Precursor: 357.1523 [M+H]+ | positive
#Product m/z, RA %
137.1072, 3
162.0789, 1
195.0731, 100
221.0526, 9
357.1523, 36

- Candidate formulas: C13H26ClFN4O2S (+0.3 ppm), C19H18F2N4O (+0.4 ppm), C11H25N4O7P (-3.0 ppm), C9H19F3N10S (-4.7 ppm); 37 CHNOPSFCl formulas within 5 ppm
- Provide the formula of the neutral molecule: C19H18F2N4O
- Anyone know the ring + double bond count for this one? 12
- Candidate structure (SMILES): c12nc(C)cc(NC(=O)Nc3ccc(N(C)C)cc3)c1cc(F)cc2F
- Instrument: Orbitrap ID-X
- CE: 15% (normalized)
